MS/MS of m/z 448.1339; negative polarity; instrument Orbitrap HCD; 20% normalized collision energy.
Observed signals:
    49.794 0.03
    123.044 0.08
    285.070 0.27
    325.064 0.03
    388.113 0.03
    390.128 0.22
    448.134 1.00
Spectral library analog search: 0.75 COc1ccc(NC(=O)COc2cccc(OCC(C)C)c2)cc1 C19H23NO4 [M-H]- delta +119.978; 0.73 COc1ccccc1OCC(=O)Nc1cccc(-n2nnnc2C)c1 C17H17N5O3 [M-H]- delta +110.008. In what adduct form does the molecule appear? [M-H]-. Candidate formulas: C24H23N3O4S (+0.6 ppm), C14H26F6NO6P (+2.2 ppm), C21H21F6NO3 (-3.1 ppm), C15H22F3N9S2 (+4.5 ppm), C30H18F3N (+4.5 ppm); 120 CHNOPSFCl formulas within 5 ppm. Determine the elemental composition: C24H23N3O4S. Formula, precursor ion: C24H22N3O4S-. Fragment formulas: 390.128 C22H20N3O2S-; 325.064 C17H13N2O3S-; 285.070 C15H13N2O2S-. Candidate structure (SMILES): COc1ccccc1OCC(=O)Nc1ccc2c(c1)Sc1ncccc1C(=O)N2C(C)C. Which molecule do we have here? N-(6-isopropyl-5-oxo-5,6-dihydropyrido[2,3-b][1,5]benzothiazepin-9-yl)-2-(2-methoxyphenoxy)acetamide.
